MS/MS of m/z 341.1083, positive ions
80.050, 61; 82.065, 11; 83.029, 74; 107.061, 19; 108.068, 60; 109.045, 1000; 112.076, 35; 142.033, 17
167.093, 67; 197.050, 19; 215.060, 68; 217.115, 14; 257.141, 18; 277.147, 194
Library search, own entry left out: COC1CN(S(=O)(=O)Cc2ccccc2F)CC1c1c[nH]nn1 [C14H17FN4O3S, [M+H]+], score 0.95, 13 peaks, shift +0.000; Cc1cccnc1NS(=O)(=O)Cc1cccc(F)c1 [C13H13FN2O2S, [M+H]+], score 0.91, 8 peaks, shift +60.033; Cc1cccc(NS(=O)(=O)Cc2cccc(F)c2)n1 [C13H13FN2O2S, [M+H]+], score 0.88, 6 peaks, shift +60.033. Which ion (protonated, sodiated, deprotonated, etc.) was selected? [M+H]+. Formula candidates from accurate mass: C12H20O11 (+1.4 ppm), C14H17FN4O3S (+1.4 ppm), C13H20Cl2F2N4 (-6.7 ppm); 91 CHNOPSFCl formulas within 10 ppm. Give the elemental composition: C14H17FN4O3S. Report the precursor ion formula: C14H18FN4O3S+. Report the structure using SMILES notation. COC1CN(S(=O)(=O)Cc2ccc(F)cc2)CC1c1c[nH]nn1. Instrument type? Bruker timsTOF Pro 2. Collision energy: stepped 20/40/60 eV. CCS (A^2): 175.5.
